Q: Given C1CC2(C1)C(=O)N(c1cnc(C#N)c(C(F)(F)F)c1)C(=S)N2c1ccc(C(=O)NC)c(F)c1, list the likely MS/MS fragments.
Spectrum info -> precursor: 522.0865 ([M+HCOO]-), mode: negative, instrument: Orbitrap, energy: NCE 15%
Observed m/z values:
522.0848 5
478.0950 100
476.0795 34
437.0685 15
377.1019 3
337.0704 50
249.1037 65
44.9979 24
